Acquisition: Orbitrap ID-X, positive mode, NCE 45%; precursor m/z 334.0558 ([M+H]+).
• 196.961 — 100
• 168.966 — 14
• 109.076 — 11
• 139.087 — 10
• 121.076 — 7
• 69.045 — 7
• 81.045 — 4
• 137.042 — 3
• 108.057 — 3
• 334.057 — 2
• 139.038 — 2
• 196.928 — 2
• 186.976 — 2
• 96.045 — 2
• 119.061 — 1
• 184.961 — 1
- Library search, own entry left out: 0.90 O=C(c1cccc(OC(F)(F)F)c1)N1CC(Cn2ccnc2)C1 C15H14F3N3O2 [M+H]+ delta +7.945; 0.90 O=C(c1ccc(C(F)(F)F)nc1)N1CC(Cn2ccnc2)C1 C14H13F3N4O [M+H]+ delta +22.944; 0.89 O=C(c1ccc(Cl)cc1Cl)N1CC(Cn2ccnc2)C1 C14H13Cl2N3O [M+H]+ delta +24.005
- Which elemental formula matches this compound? C15H16BrN3O
- Groups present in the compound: amide; benzene ring; imidazole; aryl bromide
- Connectivity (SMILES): Cc1c(Br)cccc1C(=O)N1CC(Cn2ccnc2)C1
